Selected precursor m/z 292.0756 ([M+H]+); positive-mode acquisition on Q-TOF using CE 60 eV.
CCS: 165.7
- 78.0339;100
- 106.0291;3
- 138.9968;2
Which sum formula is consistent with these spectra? C13H13N3O3S. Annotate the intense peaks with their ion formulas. 78.0339 C5H4N+. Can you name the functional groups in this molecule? ester, amide, pyridine, thiazole. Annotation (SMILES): CCOC(=O)Cc1csc(NC(=O)c2ccccn2)n1.
